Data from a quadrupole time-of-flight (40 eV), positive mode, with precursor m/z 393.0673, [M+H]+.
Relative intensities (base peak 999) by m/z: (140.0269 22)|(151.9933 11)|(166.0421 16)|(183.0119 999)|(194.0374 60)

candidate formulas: C18H17ClN2O4S (+0.7 ppm), C9H16ClF3N8S2 (+5.2 ppm), C9H16F4O12 (+5.7 ppm); 223 CHNOPSFCl formulas within 10 ppm
formula: C18H17ClN2O4S
smiles: CS(=O)(=O)c1ccccc1C(=O)NC1CCN(c2ccccc2Cl)C1=O
